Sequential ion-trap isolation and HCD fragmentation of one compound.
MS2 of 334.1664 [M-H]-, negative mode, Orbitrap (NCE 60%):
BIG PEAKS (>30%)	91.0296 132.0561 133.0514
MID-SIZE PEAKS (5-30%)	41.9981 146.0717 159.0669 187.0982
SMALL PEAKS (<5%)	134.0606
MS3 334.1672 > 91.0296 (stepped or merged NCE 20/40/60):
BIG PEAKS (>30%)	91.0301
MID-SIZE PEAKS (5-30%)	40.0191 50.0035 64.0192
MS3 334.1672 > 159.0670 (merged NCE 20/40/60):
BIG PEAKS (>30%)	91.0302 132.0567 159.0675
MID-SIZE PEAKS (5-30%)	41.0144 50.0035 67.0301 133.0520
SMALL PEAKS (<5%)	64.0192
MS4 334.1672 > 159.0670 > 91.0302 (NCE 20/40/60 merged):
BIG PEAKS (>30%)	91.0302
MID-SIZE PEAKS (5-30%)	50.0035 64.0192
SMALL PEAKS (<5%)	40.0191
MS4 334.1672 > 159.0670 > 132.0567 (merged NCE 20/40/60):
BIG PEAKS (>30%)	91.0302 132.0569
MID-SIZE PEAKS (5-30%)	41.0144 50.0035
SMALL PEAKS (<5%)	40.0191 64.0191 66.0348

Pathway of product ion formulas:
C19H20N5O- -(C11H13NO)-> C8H7N4- -(CHN)-> C7H6N3-
Based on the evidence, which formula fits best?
C19H21N5O
Candidate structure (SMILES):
Cc1ccc(C(=O)N2CCC(Nc3ncnn4cccc34)CC2)cc1
